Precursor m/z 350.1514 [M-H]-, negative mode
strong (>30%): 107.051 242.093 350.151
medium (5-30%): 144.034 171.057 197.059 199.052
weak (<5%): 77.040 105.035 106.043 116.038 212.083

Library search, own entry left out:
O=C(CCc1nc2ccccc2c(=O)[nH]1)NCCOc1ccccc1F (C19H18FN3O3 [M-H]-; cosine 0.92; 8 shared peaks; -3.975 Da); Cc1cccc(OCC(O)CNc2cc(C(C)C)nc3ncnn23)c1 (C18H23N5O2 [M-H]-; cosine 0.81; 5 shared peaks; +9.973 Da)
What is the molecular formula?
C20H21N3O3
Annotation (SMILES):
Cc1ccc(OCCNC(=O)CCc2nc3ccccc3c(=O)[nH]2)cc1
Instrument:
Bruker timsTOF Pro 2
Energy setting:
stepped 20/40/60 eV
Collision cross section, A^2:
188.1
